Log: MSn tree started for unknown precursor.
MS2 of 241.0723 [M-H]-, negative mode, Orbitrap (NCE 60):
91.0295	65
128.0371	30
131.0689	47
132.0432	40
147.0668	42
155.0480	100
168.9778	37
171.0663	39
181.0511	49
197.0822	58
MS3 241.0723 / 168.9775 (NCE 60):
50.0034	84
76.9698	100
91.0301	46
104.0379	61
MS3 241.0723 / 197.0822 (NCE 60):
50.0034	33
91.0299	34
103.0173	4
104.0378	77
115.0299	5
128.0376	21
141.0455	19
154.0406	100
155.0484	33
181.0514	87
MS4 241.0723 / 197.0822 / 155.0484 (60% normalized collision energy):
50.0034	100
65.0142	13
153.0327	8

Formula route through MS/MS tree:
C12H9N4O2-, minus CO2 gives C11H9N4-, minus C2H4N gives C9H5N3-
What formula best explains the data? C12H10N4O2. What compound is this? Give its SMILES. c1c(C(=O)O)ccn2cc(-c3cnn(C)c3)nc12.
